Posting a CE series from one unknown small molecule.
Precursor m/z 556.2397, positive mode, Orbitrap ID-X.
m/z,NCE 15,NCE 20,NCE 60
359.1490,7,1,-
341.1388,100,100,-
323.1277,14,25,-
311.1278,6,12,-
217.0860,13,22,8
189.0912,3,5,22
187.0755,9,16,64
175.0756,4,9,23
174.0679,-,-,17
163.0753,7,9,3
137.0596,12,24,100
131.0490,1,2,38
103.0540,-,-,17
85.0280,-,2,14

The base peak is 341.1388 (C20H21O5+) when the collision energy is low and 137.0596 (C8H9O2+) when it is high.
Precursor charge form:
[M+NH4]+
Formula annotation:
C26H34O12
How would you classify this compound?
Lignans, neolignans and related compounds / Lignan glycosides
Biosynthetic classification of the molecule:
Shikimates and Phenylpropanoids / Lignans / Furanoid lignans
Name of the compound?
Olivil 4'-O-beta-D-glucopyranoside
Tentative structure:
C1(Oc2ccc(C3OCC(O)(Cc4ccc(O)c(OC)c4)C3CO)cc2OC)OC(CO)C(O)C(O)C1O
Reported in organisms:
Eucommia ulmoides, Cerbera manghas
